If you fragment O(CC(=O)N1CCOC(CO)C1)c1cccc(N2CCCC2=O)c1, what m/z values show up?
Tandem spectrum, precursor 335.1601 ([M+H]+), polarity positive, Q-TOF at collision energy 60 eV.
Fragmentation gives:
69.0335 11
77.0385 12
86.0601 34
98.0597 6
99.0679 21
100.0759 23
104.0495 28
105.0335 10
106.0653 24
112.0760 16
122.0603 100
130.0866 13
133.0525 9
134.0601 20
146.0607 8
147.0682 11
148.0750 9
160.0759 9
162.0913 21
190.0858 13
